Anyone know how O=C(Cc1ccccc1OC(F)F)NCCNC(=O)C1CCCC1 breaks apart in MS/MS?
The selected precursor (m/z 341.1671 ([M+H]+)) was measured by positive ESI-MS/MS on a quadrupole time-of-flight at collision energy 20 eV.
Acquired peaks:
+++ (> 30 %): [140.1075 [C8H14NO+] 227.1000 [C11H13F2N2O+] 228.0857 [C11H12F2NO2+] 245.1104 [C11H15F2N2O2+] 341.1685 [C17H23F2N2O3+]]
++ (5–30 %): [139.1236 [C8H15N2+] 157.1341 [C8H17N2O+] 205.0979 208.0774 301.1555 [C17H21N2O3+] 321.1622 [C17H22FN2O3+]]
+ (≤ 5 %): [97.0653 [C6H9O+] 183.1134 323.1572 [C17H21F2N2O2+]]
